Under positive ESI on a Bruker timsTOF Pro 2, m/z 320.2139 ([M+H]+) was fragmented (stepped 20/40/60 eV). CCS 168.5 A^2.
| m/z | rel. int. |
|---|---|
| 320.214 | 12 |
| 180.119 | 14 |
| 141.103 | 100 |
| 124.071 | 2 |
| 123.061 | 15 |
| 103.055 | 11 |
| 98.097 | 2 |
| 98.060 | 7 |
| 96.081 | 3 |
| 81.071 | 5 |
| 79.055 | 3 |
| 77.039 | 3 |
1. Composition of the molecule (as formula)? C18H26FN3O
2. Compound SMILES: C1(CCNC(=O)N(CCc2ccc(F)cc2)C2CC2)CCCN1
